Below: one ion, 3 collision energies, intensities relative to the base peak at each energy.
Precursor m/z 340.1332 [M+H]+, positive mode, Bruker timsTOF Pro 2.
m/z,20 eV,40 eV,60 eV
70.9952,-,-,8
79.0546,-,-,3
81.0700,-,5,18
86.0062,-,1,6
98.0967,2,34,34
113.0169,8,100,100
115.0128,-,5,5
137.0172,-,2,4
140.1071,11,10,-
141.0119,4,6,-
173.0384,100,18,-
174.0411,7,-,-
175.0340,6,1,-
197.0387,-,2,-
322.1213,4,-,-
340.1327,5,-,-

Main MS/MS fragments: 140.1071 C8H14NO+, 113.0169 C4H5N2S+, 98.0967 C6H12N+, 81.0700 C6H9+
Neutral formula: C15H21N3O4S
Structure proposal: COC(=O)Cc1csc(NC(=O)C(NC(C)=O)C2CCCC2)n1
